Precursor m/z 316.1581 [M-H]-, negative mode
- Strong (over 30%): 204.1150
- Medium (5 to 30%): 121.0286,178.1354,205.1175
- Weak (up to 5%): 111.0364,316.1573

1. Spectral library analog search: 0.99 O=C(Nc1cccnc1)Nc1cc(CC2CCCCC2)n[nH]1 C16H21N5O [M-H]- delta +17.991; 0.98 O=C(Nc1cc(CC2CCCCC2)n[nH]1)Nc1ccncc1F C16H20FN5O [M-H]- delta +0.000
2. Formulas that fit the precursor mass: C8H22ClF2N9 (-0.3 ppm), C16H20FN5O (+0.6 ppm), C12H25F2NO6 (+1.2 ppm), C15H27NO4S (-2.2 ppm), C15H25ClFN3O (-5.2 ppm); 25 CHNOPSFCl formulas within 10 ppm
3. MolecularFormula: C16H20FN5O
4. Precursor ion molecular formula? C16H19FN5O-
5. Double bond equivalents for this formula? 9
6. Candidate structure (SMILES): N(C(=O)Nc1cc(CC2CCCCC2)n[nH]1)c1cncc(F)c1
7. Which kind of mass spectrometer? Bruker timsTOF Pro 2
8. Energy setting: 20/40/60 eV combined
9. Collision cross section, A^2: 183.6
